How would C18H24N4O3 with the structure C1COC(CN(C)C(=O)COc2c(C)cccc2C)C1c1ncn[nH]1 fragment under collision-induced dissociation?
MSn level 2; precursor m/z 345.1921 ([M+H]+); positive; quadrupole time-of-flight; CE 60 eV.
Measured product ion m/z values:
mz 77.0390 intens 8 [C6H5+] | mz 79.0548 intens 14 [C6H7+] | mz 82.0407 intens 12 [C3H4N3+] | mz 83.0490 intens 7 [C5H7O+] | mz 95.0483 intens 12 [C6H7O+] | mz 95.0610 intens 9 [C5H7N2+] | mz 96.0561 intens 28 [C4H6N3+] | mz 98.0604 intens 48 [C5H8NO+] | mz 103.0545 intens 12 [C8H7+] | mz 105.0705 intens 41 [C8H9+] | mz 108.0562 intens 87 [C5H6N3+] | mz 110.0718 intens 47 [C5H8N3+] | mz 122.0720 intens 34 [C6H8N3+] | mz 123.0433 intens 79 [C7H7O2+] | mz 124.0877 intens 16 [C6H10N3+] | mz 134.0723 intens 59 [C7H8N3+] | mz 137.0827 intens 100 [C6H9N4+] | mz 138.0674 intens 13 [C6H8N3O+] | mz 150.0668 intens 9 [C7H8N3O+] | mz 152.0826 intens 34 [C7H10N3O+]
Ion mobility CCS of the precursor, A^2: 183.6
